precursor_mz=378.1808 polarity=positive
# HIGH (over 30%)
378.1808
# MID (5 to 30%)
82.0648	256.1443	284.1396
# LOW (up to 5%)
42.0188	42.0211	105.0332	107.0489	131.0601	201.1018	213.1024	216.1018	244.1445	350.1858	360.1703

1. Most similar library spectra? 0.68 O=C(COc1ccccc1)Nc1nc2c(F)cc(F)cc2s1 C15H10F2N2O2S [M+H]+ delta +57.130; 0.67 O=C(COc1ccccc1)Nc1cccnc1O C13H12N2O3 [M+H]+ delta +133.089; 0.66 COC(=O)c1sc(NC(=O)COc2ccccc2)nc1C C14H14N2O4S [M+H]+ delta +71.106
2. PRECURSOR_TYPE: [M+H]+
3. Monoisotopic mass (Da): 377.1739
4. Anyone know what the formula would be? C22H23N3O3
5. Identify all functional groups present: amide, benzene ring, piperidine
6. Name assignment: 2-PHENOXY-1-{4-[(5-PHENYL-1,3,4-OXADIAZOL-2-YL)METHYL]PIPERIDIN-1-YL}ETHAN-1-ONE
7. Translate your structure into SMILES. O=C(COc1ccccc1)N1CCC(Cc2nnc(-c3ccccc3)o2)CC1
8. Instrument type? Orbitrap ID-X
9. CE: 20% (normalized)
